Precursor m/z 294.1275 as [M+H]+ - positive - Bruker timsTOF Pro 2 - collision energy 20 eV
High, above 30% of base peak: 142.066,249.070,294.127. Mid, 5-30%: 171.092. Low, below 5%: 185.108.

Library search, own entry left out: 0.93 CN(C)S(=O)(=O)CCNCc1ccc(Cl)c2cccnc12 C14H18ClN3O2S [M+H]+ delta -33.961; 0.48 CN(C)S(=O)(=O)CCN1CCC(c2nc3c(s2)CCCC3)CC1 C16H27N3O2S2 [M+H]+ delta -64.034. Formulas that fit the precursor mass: C14H19N3O2S (+1.5 ppm), C19H16FNO (-4.7 ppm), C6H15F4N7O2 (-7.2 ppm), C14H16FN3O3 (+9.1 ppm); 28 CHNOPSFCl formulas within 10 ppm. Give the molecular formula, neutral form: C14H19N3O2S. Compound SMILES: CN(C)S(=O)(=O)CCNCc1cccc2cccnc12.
